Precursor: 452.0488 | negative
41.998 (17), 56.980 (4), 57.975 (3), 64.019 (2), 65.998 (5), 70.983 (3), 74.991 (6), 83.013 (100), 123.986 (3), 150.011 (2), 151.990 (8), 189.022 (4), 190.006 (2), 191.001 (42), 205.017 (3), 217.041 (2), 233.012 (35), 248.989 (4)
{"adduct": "[M-H]-", "neutral_mass": "453.0561", "candidate_formulas": "C19H17ClFN3O5S (-0.2 ppm), C22H14Cl2FN5O (+0.3 ppm), C13H22Cl2F5NO4S (-1.3 ppm), C12H8F5N9O5 (-1.7 ppm); 186 CHNOPSFCl formulas within 5 ppm", "formula": "C19H17ClFN3O5S", "fragments": "233.012 C11H6ClN2O2-; 205.017 C10H6ClN2O-; 189.022 C10H6ClN2-; 83.013 C4H3O2-; 65.998 C3NO-; 57.975 CNS-; 56.980 C2HS-; 41.998 CNO-", "class": "Organic acids and derivatives > Carboxylic acids and derivatives > Amino acids, peptides, and analogues", "smiles": "C1(C(=O)O)N2C(=O)C(NC(=O)c3c(-c4c(F)cccc4Cl)noc3C)C2SC1(C)C", "name": "Flucloxacillin", "instrument": "Orbitrap ID-X", "collision_energy": "NCE 60%"}
